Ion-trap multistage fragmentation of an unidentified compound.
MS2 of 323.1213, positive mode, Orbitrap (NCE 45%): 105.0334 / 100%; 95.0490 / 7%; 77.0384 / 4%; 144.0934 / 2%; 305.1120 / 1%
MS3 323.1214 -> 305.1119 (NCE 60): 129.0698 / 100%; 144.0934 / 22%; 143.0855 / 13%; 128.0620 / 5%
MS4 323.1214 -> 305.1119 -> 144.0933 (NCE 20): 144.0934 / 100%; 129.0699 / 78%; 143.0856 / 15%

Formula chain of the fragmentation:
C19H19N2OS+ -(H2O)-> C19H17N2S+
adduct	[M+H]+
formula	C19H18N2OS
smiles	Cc1cc(C)c(-c2csc(NC(=O)c3ccccc3)n2)c(C)c1
name	INH6
